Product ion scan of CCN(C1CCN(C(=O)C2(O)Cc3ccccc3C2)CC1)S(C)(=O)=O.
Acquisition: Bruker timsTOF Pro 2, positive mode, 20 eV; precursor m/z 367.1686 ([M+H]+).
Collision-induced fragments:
strong (>30%): 84.081 [C5H10N+] 233.096 367.169 [C18H27N2O4S+]
medium (5-30%): 110.061 [C6H8NO+] 143.050 [C10H7O+] 205.065 207.117 235.092 [C12H15N2OS+] 244.134 [C15H18NO2+]
weak (<5%): 82.065 [C5H8N+] 124.043 [C3H10NO2S+] 133.065 [C9H9O+] 162.060 [C6H12NO2S+] 226.123 [C15H16NO+] 349.160 [C18H25N2O3S+]
CCS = 185.7
